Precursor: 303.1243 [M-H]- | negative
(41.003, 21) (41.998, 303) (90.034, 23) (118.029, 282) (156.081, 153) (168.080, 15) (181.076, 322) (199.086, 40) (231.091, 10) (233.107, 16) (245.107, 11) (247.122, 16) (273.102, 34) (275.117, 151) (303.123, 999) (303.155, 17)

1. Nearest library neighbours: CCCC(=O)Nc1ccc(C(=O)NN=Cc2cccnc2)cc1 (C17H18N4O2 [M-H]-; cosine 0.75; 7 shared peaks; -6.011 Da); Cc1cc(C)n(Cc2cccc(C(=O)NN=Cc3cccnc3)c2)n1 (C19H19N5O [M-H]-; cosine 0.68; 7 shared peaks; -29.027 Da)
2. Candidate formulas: C9H22ClFN4O4 (+0.7 ppm), C8H22FN4O5P (+1.3 ppm), C13H16F4N4 (+1.5 ppm), C18H16N4O (-2.7 ppm), C12H21ClN4O3 (+4.5 ppm); 18 CHNOPSFCl formulas within 5 ppm
3. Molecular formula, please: C18H16N4O
4. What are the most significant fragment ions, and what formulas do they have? 181.076 C12H9N2-; 156.081 C11H10N-; 41.998 CNO-
5. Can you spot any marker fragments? 41.998 = cyanate
6. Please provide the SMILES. Cc1ccc2nc(C)c(C(=O)NN=Cc3cccnc3)cc2c1
7. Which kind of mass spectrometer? Orbitrap ID-X, MSn scans merged into one pseudo-MS2
8. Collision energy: NCE 20/30/40/60 merged
